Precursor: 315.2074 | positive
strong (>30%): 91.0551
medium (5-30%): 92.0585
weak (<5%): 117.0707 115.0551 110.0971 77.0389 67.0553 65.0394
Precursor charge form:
[M+H]+
Candidate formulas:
C16H27FN2O3 (-1.4 ppm), C19H26N2O2 (+2.2 ppm), C16H30N2O2S (-8.5 ppm); 18 CHNOPSFCl formulas within 10 ppm
From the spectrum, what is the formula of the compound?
C19H26N2O2
Which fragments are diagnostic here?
91.0551 = benzyl/tropylium
Write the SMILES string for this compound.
C1CC2(CCN(C(=O)NC(c3ccccc3)C3CCC3)C2)CO1
MS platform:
Bruker timsTOF Pro 2
Collision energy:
60 eV
Collision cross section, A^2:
180.2
